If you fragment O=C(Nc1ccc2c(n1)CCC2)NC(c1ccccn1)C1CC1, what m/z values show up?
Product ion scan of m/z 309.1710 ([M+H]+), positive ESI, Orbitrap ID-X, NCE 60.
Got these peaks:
161.071/100 136.076/69 135.092/2 132.081/32 130.065/18 117.057/28 91.054/6
